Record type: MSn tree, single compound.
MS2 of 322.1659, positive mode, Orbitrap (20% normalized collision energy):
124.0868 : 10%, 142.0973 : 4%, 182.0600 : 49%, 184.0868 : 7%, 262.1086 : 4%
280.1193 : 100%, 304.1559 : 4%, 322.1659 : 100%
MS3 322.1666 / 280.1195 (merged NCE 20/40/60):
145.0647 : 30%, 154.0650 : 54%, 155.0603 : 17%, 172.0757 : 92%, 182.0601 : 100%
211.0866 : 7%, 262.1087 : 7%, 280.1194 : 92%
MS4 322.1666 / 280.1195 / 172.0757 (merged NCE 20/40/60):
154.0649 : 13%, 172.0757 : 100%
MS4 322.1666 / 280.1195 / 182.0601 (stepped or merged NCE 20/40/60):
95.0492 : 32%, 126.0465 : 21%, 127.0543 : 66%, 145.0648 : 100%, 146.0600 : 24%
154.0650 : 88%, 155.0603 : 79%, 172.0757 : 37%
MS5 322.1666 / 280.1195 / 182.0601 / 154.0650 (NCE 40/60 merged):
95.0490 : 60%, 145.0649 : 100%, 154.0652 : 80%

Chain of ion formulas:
C18H20N5O+, minus C3H6 gives C15H14N5O+, minus C3H6N4 gives C12H8NO+, minus CO gives C11H8N+
Adduct	[M+H]+
Formula	C18H19N5O
Smiles	CC(C)n1ncnc1CNC(=O)c1cncc(-c2ccccc2)c1
Name	5-phenyl-N-{[1-(propan-2-yl)-1H-1,2,4-triazol-5-yl]methyl}pyridine-3-carboxamide
